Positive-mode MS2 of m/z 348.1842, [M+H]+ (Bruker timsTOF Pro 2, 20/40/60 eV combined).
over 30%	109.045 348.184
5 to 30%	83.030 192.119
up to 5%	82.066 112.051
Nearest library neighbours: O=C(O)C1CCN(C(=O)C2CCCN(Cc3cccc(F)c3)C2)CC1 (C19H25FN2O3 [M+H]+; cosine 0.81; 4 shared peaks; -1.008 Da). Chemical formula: C17H22FN5O2. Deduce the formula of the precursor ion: C17H23FN5O2+. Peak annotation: 192.119 C12H15FN+, 109.045 C7H6F+. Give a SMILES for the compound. Cn1cnn(CC(=O)NC2CCN(Cc3ccc(F)cc3)CC2)c1=O. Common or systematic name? N-{1-[(4-fluorophenyl)methyl]piperidin-4-yl}-2-(4-methyl-5-oxo-4,5-dihydro-1H-1,2,4-triazol-1-yl)acetamide.
